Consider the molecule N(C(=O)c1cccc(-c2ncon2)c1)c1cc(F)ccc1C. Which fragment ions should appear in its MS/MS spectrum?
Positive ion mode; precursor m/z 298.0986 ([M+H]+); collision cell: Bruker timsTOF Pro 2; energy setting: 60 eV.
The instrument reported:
  m/z=63.0233, I=4
  m/z=75.0234, I=6 (C6H3+)
  m/z=90.0343, I=100 (C6H4N+)
  m/z=102.0341, I=3 (C7H4N+)
  m/z=117.0457, I=25
  m/z=118.0288, I=3 (C7H4NO+)
  m/z=173.0356, I=6 (C9H5N2O2+)
CCS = 169.2
